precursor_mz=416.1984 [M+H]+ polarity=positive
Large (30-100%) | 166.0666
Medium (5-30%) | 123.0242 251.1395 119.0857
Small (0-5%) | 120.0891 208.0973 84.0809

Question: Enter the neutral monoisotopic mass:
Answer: 415.1907
Question: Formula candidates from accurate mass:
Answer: C22H26FN3O4 (+0.9 ppm), C19H27F2N3O5 (-1.8 ppm), C17H35ClFN3OS2 (+4.1 ppm), C23H27F2N3S (+4.2 ppm); 52 CHNOPSFCl formulas within 5 ppm
Question: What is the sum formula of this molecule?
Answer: C22H26FN3O4
Question: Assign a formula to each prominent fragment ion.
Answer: 251.1395 C13H19N2O3+; 208.0973 C11H14NO3+; 166.0666 C9H9FNO+; 123.0242 C7H4FO+
Question: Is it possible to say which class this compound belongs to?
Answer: Diazinanes / Piperazines
Question: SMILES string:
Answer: O=C(NCCN1CCN(c2cccc3c2OCC(CO)O3)CC1)c1ccc(F)cc1
Question: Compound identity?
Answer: Flesinoxan
Question: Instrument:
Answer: Orbitrap ID-X
Question: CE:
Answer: 45% (normalized)
